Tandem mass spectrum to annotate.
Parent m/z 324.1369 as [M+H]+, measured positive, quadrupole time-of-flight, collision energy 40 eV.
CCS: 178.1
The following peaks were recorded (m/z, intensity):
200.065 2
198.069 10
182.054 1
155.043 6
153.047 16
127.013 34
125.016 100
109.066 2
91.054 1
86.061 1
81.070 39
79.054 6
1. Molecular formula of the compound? C17H22ClNO3
2. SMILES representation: CC(Cc1ccccc1Cl)C(=O)NC1CCC(C(=O)O)CC1
